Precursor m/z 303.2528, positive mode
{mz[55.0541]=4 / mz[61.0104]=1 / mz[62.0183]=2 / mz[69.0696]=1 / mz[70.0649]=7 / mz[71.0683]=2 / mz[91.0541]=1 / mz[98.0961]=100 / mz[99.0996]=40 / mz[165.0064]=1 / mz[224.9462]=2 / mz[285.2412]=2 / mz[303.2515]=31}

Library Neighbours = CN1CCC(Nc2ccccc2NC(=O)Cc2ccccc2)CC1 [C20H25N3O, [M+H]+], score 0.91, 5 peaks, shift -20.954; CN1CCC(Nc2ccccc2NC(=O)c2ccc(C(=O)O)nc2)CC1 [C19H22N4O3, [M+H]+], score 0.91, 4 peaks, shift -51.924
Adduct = [M+H]+
Formula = C17H34O4
Fragments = 55.0541 C4H7+
Class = Monoradylglycerols
Groups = ester, alcohol, long alkyl chain
Name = Monomyristin
Smiles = CCCCCCCCCCCCCC(=O)OCC(O)CO
Reported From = Serenoa repens, Caenorhabditis elegans
Instrument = Orbitrap ID-X
Collision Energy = stepped or merged NCE 20/30/60
